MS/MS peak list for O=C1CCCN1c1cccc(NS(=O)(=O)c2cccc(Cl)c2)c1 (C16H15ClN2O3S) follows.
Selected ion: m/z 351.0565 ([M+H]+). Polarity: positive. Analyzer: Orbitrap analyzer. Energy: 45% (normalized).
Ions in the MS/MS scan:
strong (>30%): 121.0757 [C7H9N2+] 148.0991 [C9H12N2+] 175.0865 [C10H11N2O+] 176.0943 [C10H12N2O+]
medium (5-30%): 69.0332 [C4H5O+] 131.0726 [C9H9N+] 132.0805 [C9H10N+] 147.0914 [C9H11N2+] 148.0754 [C9H10NO+] 316.0428 351.0562 [C16H16ClN2O3S+]
weak (<5%): 130.0649 [C9H8N+]
